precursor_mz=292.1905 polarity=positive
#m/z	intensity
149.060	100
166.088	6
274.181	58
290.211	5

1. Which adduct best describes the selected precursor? [M+H]+
2. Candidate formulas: C15H27F2NS (0.0 ppm), C17H25NO3 (-0.8 ppm), C15H24F3NO (+7.6 ppm), C13H21N7O (+8.5 ppm); 10 CHNOPSFCl formulas within 10 ppm
3. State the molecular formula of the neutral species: C17H25NO3
4. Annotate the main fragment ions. 274.181 C17H24NO2+, 166.088 C9H12NO2+, 149.060 C9H9O2+
5. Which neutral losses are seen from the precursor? H2O (water) to 274.181
6. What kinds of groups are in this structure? amide; alcohol; methoxy; benzene ring
7. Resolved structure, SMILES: c1(C(=O)NCC2(O)CCCCCC2)ccc(OC)cc1C
8. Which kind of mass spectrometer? Bruker timsTOF Pro 2
9. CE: 20 eV
10. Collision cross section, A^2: 172.8
